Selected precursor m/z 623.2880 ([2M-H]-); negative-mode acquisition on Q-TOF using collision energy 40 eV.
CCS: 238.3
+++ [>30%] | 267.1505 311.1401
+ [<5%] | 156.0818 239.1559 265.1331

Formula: C18H20N2O3
Fragments: 311.1401 C18H19N2O3-, 267.1505 C17H19N2O-
Groups: carboxylic acid; amide; benzene ring; pyridine; piperidine
Smiles: Cc1ccc2nc(C)c(C(=O)N3CCCCC3C(=O)O)cc2c1
